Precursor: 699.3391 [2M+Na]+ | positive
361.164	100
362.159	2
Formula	C19H22N4O2
Precursor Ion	C38H44N8NaO4+
Fragments	361.164 C19H22N4NaO2+
Instrument	Bruker timsTOF Pro 2
Collision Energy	20 eV
Ccs	259.1
